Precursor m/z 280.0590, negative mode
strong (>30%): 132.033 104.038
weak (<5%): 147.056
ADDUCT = [M-H]-
NEUTRAL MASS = 281.0657
CANDIDATE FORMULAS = C12H7N7O2 (+0.5 ppm), C12H15N3OS2 (+2.2 ppm), C7H10F3N7S (-2.7 ppm); 42 CHNOPSFCl formulas within 10 ppm
FORMULA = C12H15N3OS2
SMILES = COc1cccc(Nc2nnc(SC(C)C)s2)c1
INSTRUMENT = Bruker timsTOF Pro 2
COLLISION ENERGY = 60 eV
CCS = 168.2
